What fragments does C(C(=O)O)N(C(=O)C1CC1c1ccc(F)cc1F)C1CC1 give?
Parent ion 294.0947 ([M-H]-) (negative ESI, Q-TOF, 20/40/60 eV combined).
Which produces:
peak	Product m/z	int [%]
1	230.0982	100
2	294.0946	92
3	173.0768	46
4	132.0379	17
5	133.0459	13
6	145.0458	13
7	158.0410	12
8	93.0141	10
Ion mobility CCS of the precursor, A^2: 166.1
